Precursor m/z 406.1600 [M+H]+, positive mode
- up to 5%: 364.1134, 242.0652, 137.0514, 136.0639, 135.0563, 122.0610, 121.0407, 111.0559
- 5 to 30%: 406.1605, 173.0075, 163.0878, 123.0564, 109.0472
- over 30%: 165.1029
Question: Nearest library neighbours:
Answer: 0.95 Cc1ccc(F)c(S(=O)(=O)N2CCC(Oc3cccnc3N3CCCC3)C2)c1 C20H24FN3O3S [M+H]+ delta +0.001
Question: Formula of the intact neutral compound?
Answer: C20H24FN3O3S
Question: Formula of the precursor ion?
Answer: C20H25FN3O3S+
Question: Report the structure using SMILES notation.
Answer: Cc1ccc(S(=O)(=O)N2CCC(Oc3cccnc3N3CCCC3)C2)cc1F
Question: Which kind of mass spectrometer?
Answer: Bruker timsTOF Pro 2
Question: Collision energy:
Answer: 40 eV
Question: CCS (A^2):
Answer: 191.5
